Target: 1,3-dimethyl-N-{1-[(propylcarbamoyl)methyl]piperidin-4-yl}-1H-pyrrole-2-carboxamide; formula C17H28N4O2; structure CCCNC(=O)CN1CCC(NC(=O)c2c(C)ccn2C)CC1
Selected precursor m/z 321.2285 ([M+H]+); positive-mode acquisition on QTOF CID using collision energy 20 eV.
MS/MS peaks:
Large | 122.0606,226.1556,321.2290
Medium | 96.0811,139.0870,183.1492,234.1604
Small | 113.1074
CCS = 183.7
